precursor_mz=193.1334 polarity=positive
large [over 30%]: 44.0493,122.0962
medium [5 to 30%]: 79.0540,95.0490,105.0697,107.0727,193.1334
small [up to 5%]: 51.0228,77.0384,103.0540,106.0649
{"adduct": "[M+H]+", "neutral_mass": "192.1263", "candidate_formulas": "C11H16N2O (-0.7 ppm)", "formula": "C11H16N2O", "precursor_ion": "C11H17N2O+", "fragments": "122.0962 C8H12N+; 107.0727 C7H9N+; 106.0649 C7H8N+; 105.0697 C8H9+; 44.0493 C2H6N+", "class": "Xylenes", "smiles": "Cc1cccc(C)c1NC(=O)C(C)N", "name": "tocainide", "instrument": "Orbitrap ID-X, MSn scans merged into one pseudo-MS2", "collision_energy": "NCE 15/20/40/60 merged"}
